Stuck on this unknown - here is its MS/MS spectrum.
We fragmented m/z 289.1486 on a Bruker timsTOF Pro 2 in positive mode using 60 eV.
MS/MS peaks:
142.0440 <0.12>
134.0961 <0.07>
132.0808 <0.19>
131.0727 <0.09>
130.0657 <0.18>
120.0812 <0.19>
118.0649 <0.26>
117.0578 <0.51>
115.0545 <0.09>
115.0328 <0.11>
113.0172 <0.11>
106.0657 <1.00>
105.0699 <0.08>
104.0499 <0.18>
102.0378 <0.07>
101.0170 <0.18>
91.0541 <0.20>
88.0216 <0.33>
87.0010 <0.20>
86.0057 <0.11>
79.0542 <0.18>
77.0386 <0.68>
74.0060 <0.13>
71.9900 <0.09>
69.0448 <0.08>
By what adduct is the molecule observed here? [M+H]+. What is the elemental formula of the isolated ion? C15H21N4S+. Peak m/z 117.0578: C8H7N+. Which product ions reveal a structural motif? 77.0386 = phenyl. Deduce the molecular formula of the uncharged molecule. C15H20N4S. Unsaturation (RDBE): 8. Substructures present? aniline nitrogen; benzene ring. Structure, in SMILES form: CCc1nsc(N2CCCN(c3ccccc3)CC2)n1.
